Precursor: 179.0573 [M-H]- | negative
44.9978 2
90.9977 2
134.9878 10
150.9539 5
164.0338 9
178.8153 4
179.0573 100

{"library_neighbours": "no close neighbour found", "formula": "C7H8N4O2", "np_class": "Alkaloids; Pseudoalkaloids", "groups": "imidazole; pyrimidine", "smiles": "Cn1c(=O)c2[nH]cnc2n(C)c1=O", "name": "theophylline", "reported_from": "Paullinia cupana, Ilex paraguariensis and others", "instrument": "Orbitrap ID-X", "collision_energy": "20% (normalized)"}
